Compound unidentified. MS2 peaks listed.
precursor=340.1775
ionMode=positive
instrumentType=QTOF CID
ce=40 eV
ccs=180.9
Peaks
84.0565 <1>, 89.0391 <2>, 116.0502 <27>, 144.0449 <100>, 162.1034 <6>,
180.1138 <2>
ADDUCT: [M+H]+
NEUTRAL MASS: 339.1695
PRECURSOR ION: C18H22N5O2+
FRAGMENTS: 162.1034 C9H12N3+; 144.0449 C9H6NO+; 116.0502 C8H6N+
FORMULA: C18H21N5O2
RDBE: 11
GROUPS: amide; alcohol; benzene ring; indole
SMILES: Cn1cnnc1C1CC(O)C(CNC(=O)c2cccc3[nH]ccc23)C1
NAME: N-{[(1R,2R,4S)-2-hydroxy-4-(4-methyl-4H-1,2,4-triazol-3-yl)cyclopentyl]methyl}-1H-indole-4-carboxamide
